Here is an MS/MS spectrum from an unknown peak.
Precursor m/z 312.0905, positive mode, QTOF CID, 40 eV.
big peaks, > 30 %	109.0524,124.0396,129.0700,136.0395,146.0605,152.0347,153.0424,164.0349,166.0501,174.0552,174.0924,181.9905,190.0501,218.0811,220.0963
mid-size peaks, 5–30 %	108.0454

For [M+H-CH3OH]+ the neutral molecule weighs 312.0905 + 31.0189 = 343.1094.
Within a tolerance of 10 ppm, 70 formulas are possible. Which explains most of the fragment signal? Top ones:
C13H15F2N5O4 +0.7 ppm, 95%
C15H21NO6S +1.4 ppm, 100%
C13H18FN5O3S -5.8 ppm, 100%
Coverage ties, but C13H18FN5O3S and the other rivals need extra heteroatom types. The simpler C15H21NO6S is right (+1.4 ppm; RDBE 6).
What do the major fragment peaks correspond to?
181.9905 C7H4NO3S+, loss of C7H14O2
166.0501 C8H8NO3+, loss of C6H10O2S
164.0349 C8H6NO3+, loss of C6H12O2S
153.0424 C7H7NO3+, loss of C7H11O2S
146.0605 C9H8NO+, loss of C5H10O4S
136.0395 C7H6NO2+, loss of C7H12O3S
124.0396 C6H6NO2+, loss of C8H12O3S
Assign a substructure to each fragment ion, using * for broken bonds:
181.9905 *CS(=O)(=O)Nc1ccc(*)cc1O
166.0501 *COC(=O)c1ccc(N*)c(O)c1
164.0349 *COC(=O)c1ccc(N*)c(O)c1
153.0424 *Nc1ccc(C(=O)O*)cc1O
The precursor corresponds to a C15H21NO6S species with structure CCOC(=O)c1ccc(NS(=O)(=O)CC2(OC)CCC2)c(O)c1.
